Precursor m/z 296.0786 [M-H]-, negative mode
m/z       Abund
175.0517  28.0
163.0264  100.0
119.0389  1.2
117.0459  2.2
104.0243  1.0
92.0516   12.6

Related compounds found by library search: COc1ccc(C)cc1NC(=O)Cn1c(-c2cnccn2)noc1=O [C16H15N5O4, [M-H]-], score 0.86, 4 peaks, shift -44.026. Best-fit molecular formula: C14H11N5O3. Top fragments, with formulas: 163.0264 C6H3N4O2-, 92.0516 C6H6N-. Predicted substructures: amide; benzene ring. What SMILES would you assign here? O=C(Cn1c(-c2cnccn2)noc1=O)Nc1ccccc1. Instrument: Bruker timsTOF Pro 2. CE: 40 eV. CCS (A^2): 161.0.
